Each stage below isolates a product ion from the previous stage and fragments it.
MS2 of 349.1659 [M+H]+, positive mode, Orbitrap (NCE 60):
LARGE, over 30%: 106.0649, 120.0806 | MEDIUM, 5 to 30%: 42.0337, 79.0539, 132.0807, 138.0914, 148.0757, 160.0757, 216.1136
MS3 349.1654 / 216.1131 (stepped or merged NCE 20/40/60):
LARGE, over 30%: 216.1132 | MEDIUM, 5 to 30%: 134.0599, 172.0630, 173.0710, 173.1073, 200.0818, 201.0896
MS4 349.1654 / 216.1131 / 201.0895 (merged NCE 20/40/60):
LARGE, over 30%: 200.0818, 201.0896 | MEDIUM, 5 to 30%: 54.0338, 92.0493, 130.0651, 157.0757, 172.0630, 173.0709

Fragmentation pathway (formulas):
C20H21N4O2+, minus C8H7NO gives C12H14N3O+, minus CH3 gives C11H11N3O+
What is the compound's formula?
C20H20N4O2
Class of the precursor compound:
Phenylpyrrolidines
Suggested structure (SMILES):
c1cccc(N2CC(c3noc(-c4cccc(N(C)C)c4)n3)CC2=O)c1
